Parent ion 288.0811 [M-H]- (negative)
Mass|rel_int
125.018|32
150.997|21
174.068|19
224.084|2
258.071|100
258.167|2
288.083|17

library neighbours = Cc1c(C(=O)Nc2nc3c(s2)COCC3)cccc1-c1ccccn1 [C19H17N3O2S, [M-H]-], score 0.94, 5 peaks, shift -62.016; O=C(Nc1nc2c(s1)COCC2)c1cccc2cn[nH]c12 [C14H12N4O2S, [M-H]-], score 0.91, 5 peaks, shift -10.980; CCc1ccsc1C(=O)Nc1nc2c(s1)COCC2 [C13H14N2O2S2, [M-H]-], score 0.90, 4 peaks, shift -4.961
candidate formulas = C14H15N3O2S (-0.4 ppm), C11H17Cl2N5 (+7.9 ppm), C6H11F4N7O2 (-9.2 ppm); 39 CHNOPSFCl formulas within 10 ppm
formula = C14H15N3O2S
neutral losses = CH2O (formaldehyde) to 258.071
smiles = CCc1cnccc1C(=O)Nc1nc2c(s1)COCC2
instrument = Bruker timsTOF Pro 2
collision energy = 20/40/60 eV combined
ccs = 169.9
